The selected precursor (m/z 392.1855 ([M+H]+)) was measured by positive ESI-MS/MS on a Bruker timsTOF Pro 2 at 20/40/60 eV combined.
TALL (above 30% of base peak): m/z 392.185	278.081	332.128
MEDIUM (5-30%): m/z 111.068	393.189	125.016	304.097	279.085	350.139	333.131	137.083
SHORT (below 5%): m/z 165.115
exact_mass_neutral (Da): 391.1775
For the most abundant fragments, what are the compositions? 350.139 C16H21ClN5O2+, 332.128 C16H19ClN5O+, 304.097 C14H15ClN5O+, 278.081 C12H13ClN5O+, 125.016 C7H6Cl+, 111.068 C4H7N4+
m/z 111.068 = C4H7N4+
Molecular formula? C19H26ClN5O2
Hydrogen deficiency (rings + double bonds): 9
Groups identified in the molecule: amide; aniline nitrogen; benzene ring; piperidine; aryl chloride
Report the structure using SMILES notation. CC(C)OC1CCN(c2nnc(C(=O)NCc3ccc(Cl)cc3)n2C)CC1
